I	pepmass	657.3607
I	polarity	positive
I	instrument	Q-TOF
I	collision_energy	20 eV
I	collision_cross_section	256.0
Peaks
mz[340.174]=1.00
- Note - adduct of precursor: [2M+Na]+
- MONOISOTOPIC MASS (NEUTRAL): 317.1852
- Anyone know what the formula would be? C16H23N5O2
- Precursor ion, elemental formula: C32H46N10NaO4+
- MS2 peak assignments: 340.174 C16H23N5NaO2+
